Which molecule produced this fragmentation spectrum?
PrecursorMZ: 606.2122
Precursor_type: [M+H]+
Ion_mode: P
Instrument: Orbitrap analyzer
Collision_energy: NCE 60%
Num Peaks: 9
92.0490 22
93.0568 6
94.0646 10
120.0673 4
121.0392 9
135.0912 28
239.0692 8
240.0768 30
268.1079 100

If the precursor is [M+H]+, then M = 606.2122 - 1.0073 = 605.2049 Da.
Formula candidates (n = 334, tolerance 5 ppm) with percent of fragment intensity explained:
C25H35F3N5O5PS +0.1 ppm, 100%
C32H27F4N5O3 -0.1 ppm, 100%
C27H33FN5O8P -0.3 ppm, 100%
C23H29F5N9O3P -0.3 ppm, 100%
Equal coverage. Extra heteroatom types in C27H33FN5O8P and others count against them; C32H27F4N5O3 stands (-0.1 ppm, RDBE 20).
Subformula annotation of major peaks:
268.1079 C15H14N3O2+, loss of C17H14F4N2O
240.0768 C13H10N3O2+, loss of C19H18F4N2O
135.0912 C8H11N2+, loss of C24H17F4N3O3
94.0646 C6H8N+, loss of C26H20F4N4O3
92.0490 C6H6N+, loss of C26H22F4N4O3
Q: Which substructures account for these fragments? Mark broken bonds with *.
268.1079 *c1nc2ncccc2c(=O)n1-c1ccc(OCC)cc1
240.0768 *Oc1ccc(-n2c(*)nc3ncccc3c2=O)cc1
135.0912 *C(C)N(*)Cc1cccnc1
94.0646 *Cc1cccnc1
In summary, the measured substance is C(C(=O)N(Cc1cccnc1)C(C)c1nc2ncccc2c(=O)n1-c1ccc(OCC)cc1)c1ccc(F)c(C(F)(F)F)c1, of composition C32H27F4N5O3.
